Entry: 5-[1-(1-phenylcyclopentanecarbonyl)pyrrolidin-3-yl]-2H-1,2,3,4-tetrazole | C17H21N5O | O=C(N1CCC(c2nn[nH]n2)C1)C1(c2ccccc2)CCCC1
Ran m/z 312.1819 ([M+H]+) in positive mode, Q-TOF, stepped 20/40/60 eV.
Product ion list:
        Mass            I   assignment
--------------------------------------
     91.0547           89        C7H7+
    140.0935            6     C5H10N5+
    145.1018          100      C11H13+
    312.1820            8   C17H22N5O+
Collision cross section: 248.0
